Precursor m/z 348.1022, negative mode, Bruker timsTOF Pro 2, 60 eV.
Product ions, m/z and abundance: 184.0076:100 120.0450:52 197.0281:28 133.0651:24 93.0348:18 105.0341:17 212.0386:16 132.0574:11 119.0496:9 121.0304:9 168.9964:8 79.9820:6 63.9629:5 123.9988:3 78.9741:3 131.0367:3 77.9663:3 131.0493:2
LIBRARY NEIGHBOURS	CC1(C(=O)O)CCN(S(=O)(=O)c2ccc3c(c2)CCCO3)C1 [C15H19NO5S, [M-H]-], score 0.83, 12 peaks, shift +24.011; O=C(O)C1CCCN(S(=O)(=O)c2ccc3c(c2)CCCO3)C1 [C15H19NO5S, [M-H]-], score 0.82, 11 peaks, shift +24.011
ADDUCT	[M-H]-
CANDIDATE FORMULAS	C16H19N3O4S (-0.4 ppm), C19H21ClFNS (+7.9 ppm), C11H17ClFN7O3 (+8.4 ppm), C11H25ClFN3O2S2 (+9.7 ppm); 86 CHNOPSFCl formulas within 10 ppm
FORMULA	C16H19N3O4S
SMILES	O=S(=O)(NC1CC(O)C1n1cccn1)c1ccc2c(c1)CCCO2
NAME	N-[(1S,2R,3R)-3-hydroxy-2-(1H-pyrazol-1-yl)cyclobutyl]-3,4-dihydro-2H-1-benzopyran-6-sulfonamide
